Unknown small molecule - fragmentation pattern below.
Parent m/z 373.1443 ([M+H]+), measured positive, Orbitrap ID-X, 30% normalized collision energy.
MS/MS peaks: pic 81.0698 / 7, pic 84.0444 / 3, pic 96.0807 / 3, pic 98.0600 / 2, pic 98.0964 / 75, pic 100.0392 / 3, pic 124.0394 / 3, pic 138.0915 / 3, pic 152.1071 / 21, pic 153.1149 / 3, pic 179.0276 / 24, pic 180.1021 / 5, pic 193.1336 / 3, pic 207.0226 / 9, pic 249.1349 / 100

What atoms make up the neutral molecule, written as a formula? C17H20N6O2S
Anyone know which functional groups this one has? amide; piperidine; thiophene
Canonical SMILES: C(=O)(CCc1nc(-c2cccs2)no1)N1CCC(Cn2ccnn2)CC1
